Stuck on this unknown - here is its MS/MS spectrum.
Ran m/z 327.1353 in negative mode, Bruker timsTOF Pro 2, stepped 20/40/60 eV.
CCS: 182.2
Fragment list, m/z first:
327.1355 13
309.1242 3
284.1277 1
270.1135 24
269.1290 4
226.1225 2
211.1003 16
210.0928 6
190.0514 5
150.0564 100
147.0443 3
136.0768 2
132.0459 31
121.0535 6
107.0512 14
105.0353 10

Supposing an [M-H]- ion, M works out to 327.1353 + 1.0073 = 328.1426 Da.
51 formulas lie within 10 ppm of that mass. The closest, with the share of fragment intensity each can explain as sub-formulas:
C18H20N2O4 +0.8 ppm, 100%
C11H20N8O2S -1.3 ppm, 100%
C12H21N6O3P +4.0 ppm, 100%
C11H17FN8O3 +5.5 ppm, 100%
Result: C18H20N2O4 (+0.8 ppm, RDBE 10). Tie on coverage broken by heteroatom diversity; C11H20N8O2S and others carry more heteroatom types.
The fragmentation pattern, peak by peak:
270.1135 C16H16NO3-, loss of C2H3NO
269.1290 C16H17N2O2-, loss of C2H2O2
190.0514 C10H8NO3-, loss of C8H11NO
150.0564 C8H8NO2-, loss of C10H11NO2
147.0443 C9H7O2-, loss of C9H12N2O2
132.0459 C8H6NO-, loss of C10H13NO3
121.0535 C7H7NO-, loss of C11H12NO3
107.0512 C7H7O-, loss of C11H12N2O3
105.0353 C7H5O-, loss of C11H14N2O3
Cleavage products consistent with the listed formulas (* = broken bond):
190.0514 *C(=O)COc1cc(C)ccc1C(N)=O
150.0564 *Oc1cc(C)ccc1C(N)=O
132.0459 *c1cc(C)ccc1C(N)=O
Output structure COc1ccc(C)cc1NC(=O)COc1cc(C)ccc1C(N)=O, formula C18H20N2O4.
